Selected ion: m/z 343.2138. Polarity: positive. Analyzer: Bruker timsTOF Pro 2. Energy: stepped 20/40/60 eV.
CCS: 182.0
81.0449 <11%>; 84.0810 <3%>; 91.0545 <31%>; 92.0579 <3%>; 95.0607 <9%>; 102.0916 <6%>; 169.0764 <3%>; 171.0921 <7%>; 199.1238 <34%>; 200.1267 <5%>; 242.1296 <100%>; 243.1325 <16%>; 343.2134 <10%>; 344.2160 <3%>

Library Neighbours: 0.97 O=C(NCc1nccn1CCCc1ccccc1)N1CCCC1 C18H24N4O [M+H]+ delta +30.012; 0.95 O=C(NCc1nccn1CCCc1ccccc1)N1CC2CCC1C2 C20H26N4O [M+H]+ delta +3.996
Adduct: [M+H]+
Candidate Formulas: C19H26N4O2 (+2.8 ppm), C15H31FO7 (+3.3 ppm), C19H34OS2 (+4.1 ppm), C11H31ClN8S (-4.6 ppm), C17H25F3N4 (+9.9 ppm); 33 CHNOPSFCl formulas within 10 ppm
Formula: C19H26N4O2
Groups: alcohol, urea, benzene ring, piperidine, imidazole
Smiles: O=C(NCc1nccn1CCCc1ccccc1)N1CCCC(O)C1
